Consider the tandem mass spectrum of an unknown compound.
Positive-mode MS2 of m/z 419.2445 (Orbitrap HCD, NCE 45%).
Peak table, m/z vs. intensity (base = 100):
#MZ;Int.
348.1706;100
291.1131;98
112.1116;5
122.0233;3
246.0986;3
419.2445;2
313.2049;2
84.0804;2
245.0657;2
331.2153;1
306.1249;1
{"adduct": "[M+H]+", "neutral_losses": "C4H9N (pyrrolidine) to 348.1706", "formula": "C25H30N4O2", "smiles": "CCCn1c(=O)c(-c2ccc(C(=O)NCCCN3CCCC3)cc2)nc2ccccc21", "name": "4-(3-OXO-4-PROPYL-3,4-DIHYDROQUINOXALIN-2-YL)-N-[3-(PYRROLIDIN-1-YL)PROPYL]BENZAMIDE"}
